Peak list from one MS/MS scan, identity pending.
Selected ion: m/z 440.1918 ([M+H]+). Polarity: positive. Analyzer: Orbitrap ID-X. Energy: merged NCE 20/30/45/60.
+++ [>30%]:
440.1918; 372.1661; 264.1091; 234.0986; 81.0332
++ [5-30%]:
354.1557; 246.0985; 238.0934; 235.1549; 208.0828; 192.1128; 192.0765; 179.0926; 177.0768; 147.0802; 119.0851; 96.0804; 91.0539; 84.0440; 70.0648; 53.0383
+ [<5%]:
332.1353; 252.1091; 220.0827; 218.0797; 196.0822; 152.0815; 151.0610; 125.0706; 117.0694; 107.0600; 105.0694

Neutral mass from [M+H]+: 440.1918 - 1.0073 = 439.1845 Da.
Accurate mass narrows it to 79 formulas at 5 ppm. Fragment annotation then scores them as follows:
C16H26N9O4P 0.0 ppm, 99%
C17H26ClN9O3 -0.4 ppm, 99%
C20H27F2N5O2S -1.9 ppm, 100%
C22H25N5O5 -2.4 ppm, 99%
C13H27FN9O5P -2.6 ppm, 100%
Parsimony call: C22H25N5O5 (-2.4 ppm, RDBE 13) beats C20H27F2N5O2S, which covers the fragments equally but needs more heteroatom kinds.
Interpretation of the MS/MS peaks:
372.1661 C18H22N5O4+, loss of C4H4O
264.1091 C11H14N5O3+, loss of C11H12O2
234.0986 C10H12N5O2+, loss of C12H14O3
147.0802 C10H11O+, loss of C12H15N5O4
119.0851 C9H11+, loss of C13H15N5O5
81.0332 C5H5O+, loss of C17H21N5O4
53.0383 C4H5+, loss of C18H21N5O5
Verdict: Cc1ccccc1OCC(O)Cn1c(NCc2ccco2)nc2c1c(=O)n(C)c(=O)n2C (formula C22H25N5O5).
